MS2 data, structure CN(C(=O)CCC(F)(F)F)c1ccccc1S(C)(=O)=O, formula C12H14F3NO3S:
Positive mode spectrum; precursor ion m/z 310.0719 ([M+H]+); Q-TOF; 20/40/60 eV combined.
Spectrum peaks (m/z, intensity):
strong (>30%): 186.0592
medium (5-30%): 77.0212 97.0271 106.0663 107.0740 125.0219 171.0358
weak (<5%): 92.0508
